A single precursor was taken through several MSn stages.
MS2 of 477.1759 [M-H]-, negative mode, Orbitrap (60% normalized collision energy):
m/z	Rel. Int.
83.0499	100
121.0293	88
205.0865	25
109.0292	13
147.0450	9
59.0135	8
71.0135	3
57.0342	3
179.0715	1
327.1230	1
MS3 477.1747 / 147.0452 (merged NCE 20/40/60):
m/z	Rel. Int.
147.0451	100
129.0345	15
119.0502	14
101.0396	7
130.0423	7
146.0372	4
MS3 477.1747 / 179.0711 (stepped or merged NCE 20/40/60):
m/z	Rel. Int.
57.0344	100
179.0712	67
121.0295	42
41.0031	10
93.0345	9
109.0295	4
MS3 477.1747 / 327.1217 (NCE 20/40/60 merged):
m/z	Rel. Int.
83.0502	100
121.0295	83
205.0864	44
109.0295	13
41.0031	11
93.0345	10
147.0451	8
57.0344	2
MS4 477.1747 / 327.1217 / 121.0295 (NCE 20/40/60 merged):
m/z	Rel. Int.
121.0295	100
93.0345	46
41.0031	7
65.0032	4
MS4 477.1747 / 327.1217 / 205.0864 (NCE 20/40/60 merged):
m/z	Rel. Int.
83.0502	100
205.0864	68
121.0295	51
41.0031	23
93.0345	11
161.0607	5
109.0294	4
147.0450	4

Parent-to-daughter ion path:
C24H29O10-, minus C15H22O8 gives C9H7O2-
C24H29O10-, minus C14H18O7 gives C10H11O3-
C24H29O10-, minus C5H10O5 gives C19H19O5-, minus C12H14O3 gives C7H5O2-
C24H29O10-, minus C5H10O5 gives C19H19O5-, minus C7H6O2 gives C12H13O3-
Question: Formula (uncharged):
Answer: C24H30O10
Question: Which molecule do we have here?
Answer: Oregonin
Question: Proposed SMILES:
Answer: O=C(CCc1ccc(O)c(O)c1)CC(CCc1ccc(O)c(O)c1)OC1OCC(O)C(O)C1O
